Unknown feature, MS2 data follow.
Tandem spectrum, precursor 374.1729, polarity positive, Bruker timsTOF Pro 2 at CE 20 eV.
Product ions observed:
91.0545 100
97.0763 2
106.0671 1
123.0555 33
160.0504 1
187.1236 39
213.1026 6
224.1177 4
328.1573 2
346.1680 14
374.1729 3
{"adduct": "[M+H]+", "formula": "C20H19N7O", "smiles": "Cc1nn(Cc2ccccc2)c(C)c1C(=O)Nc1cccc(-n2cnnn2)c1"}
